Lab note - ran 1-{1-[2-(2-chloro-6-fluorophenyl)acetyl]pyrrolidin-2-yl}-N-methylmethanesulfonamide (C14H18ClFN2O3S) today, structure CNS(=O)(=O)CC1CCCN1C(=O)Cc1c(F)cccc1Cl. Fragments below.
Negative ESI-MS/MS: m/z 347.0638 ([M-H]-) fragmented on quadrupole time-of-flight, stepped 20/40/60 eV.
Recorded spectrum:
S (>30%): m/z 108.0129,177.0709
M (5-30%): m/z 78.9862,92.9889,93.9973,166.0052,168.9863
Collision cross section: 179.9
